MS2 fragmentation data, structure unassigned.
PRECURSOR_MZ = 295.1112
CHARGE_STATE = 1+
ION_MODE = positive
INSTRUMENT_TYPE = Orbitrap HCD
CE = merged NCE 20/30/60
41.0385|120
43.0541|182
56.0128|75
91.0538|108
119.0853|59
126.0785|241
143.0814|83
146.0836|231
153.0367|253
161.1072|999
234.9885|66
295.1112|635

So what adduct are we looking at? [M+H]+
Assign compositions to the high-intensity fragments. 153.0367 C8H9OS+; 126.0785 C6H10N2O+; 43.0541 C3H7+
Assign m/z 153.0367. C8H9OS+
Which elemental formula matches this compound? C14H18N2O3S
Calculate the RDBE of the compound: 7
Structure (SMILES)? Cc1ccc(S(=O)(=O)Cc2noc(C(C)C)n2)cc1C
